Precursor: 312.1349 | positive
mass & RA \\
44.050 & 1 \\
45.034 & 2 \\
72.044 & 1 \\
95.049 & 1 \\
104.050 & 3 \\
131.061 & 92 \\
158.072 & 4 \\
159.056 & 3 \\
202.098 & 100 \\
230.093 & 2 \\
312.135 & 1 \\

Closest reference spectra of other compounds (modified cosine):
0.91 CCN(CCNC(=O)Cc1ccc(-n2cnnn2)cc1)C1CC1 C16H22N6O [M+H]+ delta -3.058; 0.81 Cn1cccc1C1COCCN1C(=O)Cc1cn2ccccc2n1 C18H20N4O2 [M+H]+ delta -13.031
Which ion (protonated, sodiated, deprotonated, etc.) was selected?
[M+H]+
What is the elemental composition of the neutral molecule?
C17H17N3O3
Unsaturation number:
11
Enter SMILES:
O=C(Cc1[nH]nc2ccccc12)N1CCOCC1c1ccco1
Instrument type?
Orbitrap ID-X
Which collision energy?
merged NCE 15/20/60
